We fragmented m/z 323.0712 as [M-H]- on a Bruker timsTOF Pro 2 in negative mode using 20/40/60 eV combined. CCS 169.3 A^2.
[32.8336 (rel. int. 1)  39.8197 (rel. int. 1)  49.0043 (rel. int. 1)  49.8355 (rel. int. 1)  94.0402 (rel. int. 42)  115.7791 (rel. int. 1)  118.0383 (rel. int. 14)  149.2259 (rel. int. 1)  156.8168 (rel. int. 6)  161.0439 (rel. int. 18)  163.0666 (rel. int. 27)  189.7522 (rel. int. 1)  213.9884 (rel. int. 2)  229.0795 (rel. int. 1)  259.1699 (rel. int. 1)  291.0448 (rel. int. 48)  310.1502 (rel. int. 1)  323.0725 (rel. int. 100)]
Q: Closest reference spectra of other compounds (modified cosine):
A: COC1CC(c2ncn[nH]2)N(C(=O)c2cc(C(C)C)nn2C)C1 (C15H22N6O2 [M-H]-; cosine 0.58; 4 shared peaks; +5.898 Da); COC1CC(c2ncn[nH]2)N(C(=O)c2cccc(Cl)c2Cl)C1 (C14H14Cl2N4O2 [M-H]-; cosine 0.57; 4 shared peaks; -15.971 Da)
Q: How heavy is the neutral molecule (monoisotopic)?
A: 324.0789
Q: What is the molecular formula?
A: C14H14ClFN4O2
Q: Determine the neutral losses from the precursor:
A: CH4O (methanol) to 291.0448
Q: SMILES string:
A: COC1CC(c2ncn[nH]2)N(C(=O)c2ccc(F)cc2Cl)C1
